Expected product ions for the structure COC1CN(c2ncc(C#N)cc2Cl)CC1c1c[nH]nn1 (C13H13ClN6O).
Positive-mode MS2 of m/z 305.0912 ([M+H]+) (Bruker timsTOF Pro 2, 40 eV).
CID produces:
mz 92.0502 abund 1000
mz 178.0175 abund 951 "C8H5ClN3+"
mz 80.0496 abund 821 "C5H6N+"
mz 82.0656 abund 645 "C5H8N+"
mz 136.9911 abund 622 "C6H2ClN2+"
mz 93.0580 abund 593
mz 216.0317 abund 456
mz 204.0324 abund 392 "C10H7ClN3+"
